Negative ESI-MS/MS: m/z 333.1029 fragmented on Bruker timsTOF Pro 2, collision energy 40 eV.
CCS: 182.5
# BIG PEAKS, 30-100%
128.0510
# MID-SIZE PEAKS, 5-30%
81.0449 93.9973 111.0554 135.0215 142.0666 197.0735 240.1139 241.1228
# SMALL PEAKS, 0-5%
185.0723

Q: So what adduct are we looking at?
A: [M-H]-
Q: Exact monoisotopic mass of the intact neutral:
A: 334.1100
Q: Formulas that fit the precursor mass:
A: C15H18N4O3S (+0.6 ppm), C14H20ClFN2O4 (+1.8 ppm), C14H23Cl2F3O (+7.1 ppm); 76 CHNOPSFCl formulas within 10 ppm
Q: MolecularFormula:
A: C15H18N4O3S
Q: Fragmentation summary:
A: 197.0735 C12H9N2O-, 128.0510 C9H6N-, 93.9973 CH4NO2S-
Q: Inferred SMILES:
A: CNS(=O)(=O)N1CCN(C(=O)c2nccc3ccccc23)CC1
Q: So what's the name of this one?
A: 4-(isoquinoline-1-carbonyl)-N-methylpiperazine-1-sulfonamide
